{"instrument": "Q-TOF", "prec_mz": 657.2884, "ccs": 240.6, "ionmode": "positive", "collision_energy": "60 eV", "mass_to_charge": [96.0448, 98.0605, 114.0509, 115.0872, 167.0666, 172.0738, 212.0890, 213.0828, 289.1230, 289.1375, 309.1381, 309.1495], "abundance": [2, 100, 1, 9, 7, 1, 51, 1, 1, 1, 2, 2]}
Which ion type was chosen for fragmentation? [2M+H]+
Molecular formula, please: C16H19F3N2O2
Annotated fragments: 167.0666 C10H9F2+, 115.0872 C5H11N2O+, 98.0605 C5H8NO+
Translate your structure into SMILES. CC(CC(=O)NC1CC(=O)N(C)C1)c1ccc(C(F)(F)F)cc1
Name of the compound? N-(1-methyl-5-oxopyrrolidin-3-yl)-3-[4-(trifluoromethyl)phenyl]butanamide
